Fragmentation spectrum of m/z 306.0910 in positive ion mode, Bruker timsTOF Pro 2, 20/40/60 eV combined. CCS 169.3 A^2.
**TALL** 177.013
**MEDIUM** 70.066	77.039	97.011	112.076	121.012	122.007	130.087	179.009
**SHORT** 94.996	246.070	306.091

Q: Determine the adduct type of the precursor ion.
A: [M+H]+
Q: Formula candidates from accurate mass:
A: C8H14F3N3O6 (+0.8 ppm), C9H18F2NO6P (-0.8 ppm), C14H15N3O3S (+1.0 ppm), C8H21Cl2N5OS (-2.2 ppm), C15H16NO4P (+6.7 ppm); 53 CHNOPSFCl formulas within 10 ppm
Q: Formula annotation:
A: C14H15N3O3S
Q: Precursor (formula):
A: C14H16N3O3S+
Q: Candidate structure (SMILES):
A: s1cccc1-c1cc(C(=O)N(CCC(=O)O)C2CC2)n[nH]1
